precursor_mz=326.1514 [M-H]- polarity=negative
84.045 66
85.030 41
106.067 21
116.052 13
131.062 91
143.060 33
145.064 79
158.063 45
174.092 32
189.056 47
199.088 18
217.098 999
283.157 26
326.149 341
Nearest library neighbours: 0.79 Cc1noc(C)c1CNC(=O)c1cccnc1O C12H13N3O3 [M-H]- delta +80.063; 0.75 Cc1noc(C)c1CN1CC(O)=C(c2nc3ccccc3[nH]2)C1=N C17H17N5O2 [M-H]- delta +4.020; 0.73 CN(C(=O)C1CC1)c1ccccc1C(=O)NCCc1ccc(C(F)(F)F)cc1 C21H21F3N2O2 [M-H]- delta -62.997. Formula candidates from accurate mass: C18H21N3O3 (+1.2 ppm), C17H26ClNO3 (-4.4 ppm), C11H18FN9O2 (+5.9 ppm), C18H21F4N (-7.1 ppm), C13H19F2N7O (-9.9 ppm); 38 CHNOPSFCl formulas within 10 ppm. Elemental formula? C18H21N3O3. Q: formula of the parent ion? C18H20N3O3-. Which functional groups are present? amide, benzene ring. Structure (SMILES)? Cc1noc(C)c1CNC(=O)c1ccccc1N(C)C(=O)C1CC1. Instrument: Bruker timsTOF Pro 2. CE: 20/40/60 eV combined. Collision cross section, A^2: 186.5.
